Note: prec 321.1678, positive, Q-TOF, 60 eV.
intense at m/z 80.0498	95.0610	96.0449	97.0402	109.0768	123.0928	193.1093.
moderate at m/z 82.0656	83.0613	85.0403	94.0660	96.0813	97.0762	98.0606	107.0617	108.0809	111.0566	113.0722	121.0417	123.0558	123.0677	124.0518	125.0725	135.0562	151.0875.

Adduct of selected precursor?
[M+H]+
Elemental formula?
C14H20N6O3
Which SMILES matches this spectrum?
CCn1cc(OC2COCC2NC(=O)c2nnn(C)c2C)cn1
